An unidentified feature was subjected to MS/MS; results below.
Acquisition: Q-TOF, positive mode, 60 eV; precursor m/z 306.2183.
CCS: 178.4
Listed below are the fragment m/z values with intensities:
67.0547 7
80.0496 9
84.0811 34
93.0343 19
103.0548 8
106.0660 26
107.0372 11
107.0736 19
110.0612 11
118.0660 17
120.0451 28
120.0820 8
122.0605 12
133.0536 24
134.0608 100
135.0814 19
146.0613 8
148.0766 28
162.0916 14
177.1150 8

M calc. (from [M+H]+): 306.2183 - 1.0073 = 305.2110 Da
Within 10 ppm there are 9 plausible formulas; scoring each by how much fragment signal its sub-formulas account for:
C17H27N3O2 +2.3 ppm, 100%
C12H28ClN7 +5.1 ppm, 71%
C10H24FN9O +7.3 ppm, 28%
C12H25F2N7 -9.6 ppm, 55%
The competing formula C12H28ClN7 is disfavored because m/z 110.0612, explained by C17H27N3O2 as C6H8NO+, is not a subformula ion of it.
C17H27N3O2 is favoured by the fragmentation data (+2.3 ppm; RDBE 6).
Proposed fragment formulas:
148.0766 C9H10NO+, loss of C8H18N2O
134.0608 C8H8NO+, loss of C9H20N2O
133.0536 C8H7NO+, loss of C9H21N2O
120.0451 C7H6NO+, loss of C10H22N2O
107.0736 C7H9N+, loss of C10H19N2O2
106.0660 C7H8N+, loss of C10H20N2O2
84.0811 C5H10N+, loss of C12H18N2O2; tetrahydropyridinium (piperidine type)
Explained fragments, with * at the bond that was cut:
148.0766 *Nc1cccc(OCCC)c1
134.0608 *CCOc1cccc(N*)c1
133.0536 *CCOc1cccc(N*)c1
120.0451 *COc1cccc(N*)c1
Confirmed: CCCOc1cccc(NC2CCN(C(=O)NCC)CC2)c1 (C17H27N3O2).
